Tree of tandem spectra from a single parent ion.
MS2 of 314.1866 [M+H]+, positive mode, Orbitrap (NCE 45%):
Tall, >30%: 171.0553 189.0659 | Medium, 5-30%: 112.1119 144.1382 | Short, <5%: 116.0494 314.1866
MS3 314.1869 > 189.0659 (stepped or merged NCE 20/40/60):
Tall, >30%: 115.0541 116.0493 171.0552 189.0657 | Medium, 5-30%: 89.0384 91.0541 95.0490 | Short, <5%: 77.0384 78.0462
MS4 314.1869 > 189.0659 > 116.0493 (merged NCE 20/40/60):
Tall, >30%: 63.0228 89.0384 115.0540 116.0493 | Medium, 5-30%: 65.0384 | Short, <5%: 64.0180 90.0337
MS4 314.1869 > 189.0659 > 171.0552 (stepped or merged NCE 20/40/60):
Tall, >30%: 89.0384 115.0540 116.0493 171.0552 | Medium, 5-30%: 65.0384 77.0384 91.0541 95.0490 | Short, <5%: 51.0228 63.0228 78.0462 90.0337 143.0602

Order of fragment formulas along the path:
C18H24N3O2+ -(C8H15N)-> C10H9N2O2+ -(C2H3NO2)-> C8H6N+
C18H24N3O2+ -(C8H15N)-> C10H9N2O2+ -(H2O)-> C10H7N2O+
1. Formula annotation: C18H23N3O2
2. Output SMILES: COCCC1CCN(C(=O)c2cc(-c3ccccc3)n[nH]2)CC1
3. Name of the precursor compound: 4-(2-METHOXYETHYL)-1-(3-PHENYL-1H-PYRAZOLE-5-CARBONYL)PIPERIDINE
